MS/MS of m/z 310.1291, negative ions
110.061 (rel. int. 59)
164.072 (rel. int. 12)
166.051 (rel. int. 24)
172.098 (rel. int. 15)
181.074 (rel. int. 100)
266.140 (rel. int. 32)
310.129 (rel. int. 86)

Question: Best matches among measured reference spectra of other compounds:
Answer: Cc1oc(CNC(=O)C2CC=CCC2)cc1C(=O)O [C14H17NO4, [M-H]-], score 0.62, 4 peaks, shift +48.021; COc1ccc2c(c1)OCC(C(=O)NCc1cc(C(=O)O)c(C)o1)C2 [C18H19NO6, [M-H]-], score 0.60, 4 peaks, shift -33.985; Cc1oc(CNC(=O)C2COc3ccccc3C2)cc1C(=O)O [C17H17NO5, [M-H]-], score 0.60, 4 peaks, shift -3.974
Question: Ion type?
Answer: [M-H]-
Question: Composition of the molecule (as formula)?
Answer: C15H21NO6
Question: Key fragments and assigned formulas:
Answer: 266.140 C14H20NO4-, 181.074 C9H11NO3-, 110.061 C6H8NO-
Question: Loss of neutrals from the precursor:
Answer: CO2 (carbon dioxide) to 266.140
Question: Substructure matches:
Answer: carboxylic acid; amide; furan
Question: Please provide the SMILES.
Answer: C1CCC(COC(C)C(=O)NCc2cc(C(=O)O)c(C)o2)O1
Question: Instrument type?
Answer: Bruker timsTOF Pro 2
Question: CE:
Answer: 20 eV
Question: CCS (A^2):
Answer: 186.2
